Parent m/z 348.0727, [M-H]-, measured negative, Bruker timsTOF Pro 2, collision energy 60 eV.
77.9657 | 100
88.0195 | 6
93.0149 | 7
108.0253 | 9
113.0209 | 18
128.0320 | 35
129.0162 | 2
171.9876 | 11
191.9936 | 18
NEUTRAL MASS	349.0796
FORMULA	C14H17F2NO5S
FRAGMENTS	191.9936 C6H4F2NO2S-; 113.0209 C6H3F2-; 77.9657 NO2S-
GROUPS	carboxylic acid; sulfonamide; benzene ring; aryl fluoride
SMILES	O=C(O)C(CNS(=O)(=O)c1cccc(F)c1F)C1CCOCC1
